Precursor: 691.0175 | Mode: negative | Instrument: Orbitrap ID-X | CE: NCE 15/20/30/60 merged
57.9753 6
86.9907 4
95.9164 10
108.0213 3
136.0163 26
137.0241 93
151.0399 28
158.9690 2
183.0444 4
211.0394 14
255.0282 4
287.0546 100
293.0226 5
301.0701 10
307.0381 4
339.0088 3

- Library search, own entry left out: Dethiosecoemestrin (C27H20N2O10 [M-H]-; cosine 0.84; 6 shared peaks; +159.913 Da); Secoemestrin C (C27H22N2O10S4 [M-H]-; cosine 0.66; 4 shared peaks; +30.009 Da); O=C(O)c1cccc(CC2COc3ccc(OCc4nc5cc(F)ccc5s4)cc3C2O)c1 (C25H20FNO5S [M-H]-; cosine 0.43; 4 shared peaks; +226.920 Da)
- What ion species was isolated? [M-H]-
- what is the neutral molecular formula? C28H24N2O11S4
- Composition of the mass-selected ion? C28H23N2O11S4-
- Give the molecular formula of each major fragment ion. 293.0226 C12H9N2O5S-, 151.0399 C8H7O3-, 137.0241 C7H5O3-, 136.0163 C7H4O3-, 95.9164 S3-, 86.9907 C3H3OS-
- Chemical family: Benzenoids > Benzene and substituted derivatives > Diphenylethers
- Structure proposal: S1SSSC23C(=O)N(C)C1(OC)C(=O)N2C1C(=COC=CC1OC(=O)c1ccc(OC)c(Oc2cc(C=O)ccc2O)c1)C3O
